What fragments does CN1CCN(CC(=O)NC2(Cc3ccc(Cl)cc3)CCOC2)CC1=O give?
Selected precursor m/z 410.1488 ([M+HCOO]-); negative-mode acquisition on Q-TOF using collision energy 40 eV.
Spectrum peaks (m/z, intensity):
m/z (Th)|Height
125.016|100.0
238.121|31.8
364.146|14.5
181.044|8.7
84.046|2.9
177.066|2.3
170.093|2.3
206.039|2.1
135.057|2.0
Ion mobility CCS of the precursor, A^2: 193.7
